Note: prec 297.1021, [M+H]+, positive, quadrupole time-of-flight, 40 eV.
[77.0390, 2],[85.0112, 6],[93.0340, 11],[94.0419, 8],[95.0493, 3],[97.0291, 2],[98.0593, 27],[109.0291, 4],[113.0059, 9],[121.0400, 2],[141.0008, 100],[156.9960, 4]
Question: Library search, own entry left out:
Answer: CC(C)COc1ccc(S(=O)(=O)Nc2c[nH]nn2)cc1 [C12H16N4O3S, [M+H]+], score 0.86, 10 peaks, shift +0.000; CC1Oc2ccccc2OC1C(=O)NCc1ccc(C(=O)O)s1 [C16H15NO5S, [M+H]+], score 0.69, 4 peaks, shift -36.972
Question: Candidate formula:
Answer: C12H16N4O3S
Question: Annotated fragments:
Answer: 141.0008 C6H5O2S+; 113.0059 C5H5OS+; 93.0340 C6H5O+
Question: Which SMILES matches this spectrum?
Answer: Cc1nn[nH]c1NS(=O)(=O)c1ccc(OC(C)C)cc1
Question: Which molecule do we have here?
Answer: N-(4-methyl-1H-1,2,3-triazol-5-yl)-4-(propan-2-yloxy)benzene-1-sulfonamide
